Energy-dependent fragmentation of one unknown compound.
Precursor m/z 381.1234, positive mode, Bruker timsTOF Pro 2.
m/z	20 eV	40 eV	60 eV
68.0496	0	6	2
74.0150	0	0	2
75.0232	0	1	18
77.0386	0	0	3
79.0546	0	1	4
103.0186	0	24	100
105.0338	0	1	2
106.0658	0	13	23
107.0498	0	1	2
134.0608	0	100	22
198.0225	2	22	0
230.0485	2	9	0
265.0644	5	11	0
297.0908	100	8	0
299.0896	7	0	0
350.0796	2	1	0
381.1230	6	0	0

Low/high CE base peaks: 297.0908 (C13H17N2O4S+) / 103.0186 (C7H3O+).
Note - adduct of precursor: [M+H]+
Major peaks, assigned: 297.0908 C13H17N2O4S+, 265.0644 C12H13N2O3S+, 198.0225 C8H8NO3S+, 134.0608 C8H8NO+, 106.0658 C7H8N+, 103.0186 C7H3O+, 75.0232 C6H3+
Best-fit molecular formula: C16H20N4O5S
Tentative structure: c1cc(C(=O)NC)ccc1S(=O)(=O)N1CC(OC)CC1c1nc(C)no1
Title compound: 4-{[(2R,4S)-4-methoxy-2-(3-methyl-1,2,4-oxadiazol-5-yl)pyrrolidin-1-yl]sulfonyl}-N-methylbenzamide
